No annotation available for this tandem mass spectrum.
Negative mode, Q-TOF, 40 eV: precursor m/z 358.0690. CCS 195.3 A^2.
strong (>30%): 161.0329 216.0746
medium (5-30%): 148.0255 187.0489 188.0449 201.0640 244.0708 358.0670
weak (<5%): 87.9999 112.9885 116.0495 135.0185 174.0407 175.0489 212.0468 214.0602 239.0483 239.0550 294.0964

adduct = [M-H]-
neutral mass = 359.0761
precursor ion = C14H12ClF3N5O-
formula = C14H13ClF3N5O
smiles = n1cnc(C(=O)N2CCCC(c3ncc(C(F)(F)F)[nH]3)C2)c(Cl)c1
